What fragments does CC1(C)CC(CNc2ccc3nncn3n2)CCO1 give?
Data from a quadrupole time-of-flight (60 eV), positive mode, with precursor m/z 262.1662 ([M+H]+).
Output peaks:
0-5%:
79.031; 120.043; 108.057; 79.056; 91.056; 162.078; 93.045; 80.038; 80.050; 109.051
5-30%:
135.055; 94.041; 107.049; 176.094; 108.044; 148.062; 81.046
30-100%:
121.052; 136.063
CCS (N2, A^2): 168.5
